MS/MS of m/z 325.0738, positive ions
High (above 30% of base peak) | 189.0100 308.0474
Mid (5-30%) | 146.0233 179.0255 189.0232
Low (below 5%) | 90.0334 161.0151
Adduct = [M+H]+
Candidate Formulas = C9H9FN10OS (-0.1 ppm), C18H13ClN2O2 (-0.1 ppm), C11H13ClN8S (-2.2 ppm), C12H14F2O8 (+2.6 ppm), C9H19Cl2FN2O5 (+3.1 ppm); 42 CHNOPSFCl formulas within 5 ppm
Formula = C18H13ClN2O2
Precursor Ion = C18H14ClN2O2+
Smiles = NC(=O)c1ccccc1NC(=O)c1cccc2c(Cl)cccc12
Instrument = Orbitrap ID-X
Collision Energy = merged NCE 15/20/60
